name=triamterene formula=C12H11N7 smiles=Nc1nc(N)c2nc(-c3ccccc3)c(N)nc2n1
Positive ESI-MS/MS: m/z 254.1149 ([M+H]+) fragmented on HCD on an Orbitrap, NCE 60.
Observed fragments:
strong (>30%): 104.049 237.088 [C12H9N6+] 168.056 195.067 143.060
medium (5-30%): 210.078 116.049 141.045 92.024 254.115 [C12H12N7+] 183.067 212.093 185.082 43.029 220.062 [C12H6N5+]
weak (<5%): 193.051
